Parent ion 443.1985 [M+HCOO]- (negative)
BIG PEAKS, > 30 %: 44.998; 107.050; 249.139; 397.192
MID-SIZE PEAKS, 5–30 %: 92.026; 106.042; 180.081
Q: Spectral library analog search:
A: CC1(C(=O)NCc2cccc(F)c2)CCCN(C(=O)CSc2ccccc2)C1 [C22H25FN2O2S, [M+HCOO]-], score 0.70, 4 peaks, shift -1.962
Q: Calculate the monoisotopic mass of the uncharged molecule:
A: 398.2006
Q: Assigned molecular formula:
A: C23H27FN2O3
Q: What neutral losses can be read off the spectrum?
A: CH2O2 (formic acid from the adduct) to 397.192
Q: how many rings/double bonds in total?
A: 11
Q: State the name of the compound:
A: N-[(3-FLUOROPHENYL)METHYL]-3-METHYL-1-[2-(3-METHYLPHENOXY)ACETYL]PIPERIDINE-3-CARBOXAMIDE
Q: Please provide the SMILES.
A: Cc1cccc(OCC(=O)N2CCCC(C)(C(=O)NCc3cccc(F)c3)C2)c1
Q: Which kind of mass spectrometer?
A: Orbitrap ID-X, MSn scans merged into one pseudo-MS2
Q: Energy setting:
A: merged NCE 15/20/40/60
